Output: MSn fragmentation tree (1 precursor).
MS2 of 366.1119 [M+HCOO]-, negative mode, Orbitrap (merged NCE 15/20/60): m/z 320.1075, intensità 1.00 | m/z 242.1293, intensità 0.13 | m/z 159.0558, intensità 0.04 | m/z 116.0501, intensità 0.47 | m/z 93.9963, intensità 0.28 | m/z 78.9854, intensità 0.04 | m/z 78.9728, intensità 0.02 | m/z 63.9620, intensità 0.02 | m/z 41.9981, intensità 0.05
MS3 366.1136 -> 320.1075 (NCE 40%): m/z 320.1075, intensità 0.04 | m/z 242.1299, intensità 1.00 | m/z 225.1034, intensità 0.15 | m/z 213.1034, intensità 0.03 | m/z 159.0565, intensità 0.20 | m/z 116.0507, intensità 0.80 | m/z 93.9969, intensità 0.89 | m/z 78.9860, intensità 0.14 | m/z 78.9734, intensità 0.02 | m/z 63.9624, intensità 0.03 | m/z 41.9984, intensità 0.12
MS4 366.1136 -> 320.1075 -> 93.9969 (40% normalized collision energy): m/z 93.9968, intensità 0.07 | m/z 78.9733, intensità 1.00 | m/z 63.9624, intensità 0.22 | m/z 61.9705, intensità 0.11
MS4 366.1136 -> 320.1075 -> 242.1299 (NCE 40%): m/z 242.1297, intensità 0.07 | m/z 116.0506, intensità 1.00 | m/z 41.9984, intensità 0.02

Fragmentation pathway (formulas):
C16H20N3O5S- -(CH2O2)-> C15H18N3O3S- -(C14H14N2O)-> CH4NO2S-
C16H20N3O5S- -(CH2O2)-> C15H18N3O3S- -(CH2O2S)-> C14H16N3O-
FORMULA: C15H19N3O3S
SMILES: CS(=O)(=O)N1CCCC(NC(=O)c2cc3ccccc3[nH]2)C1
NAME: N-(1-methanesulfonylpiperidin-3-yl)-1H-indole-2-carboxamide
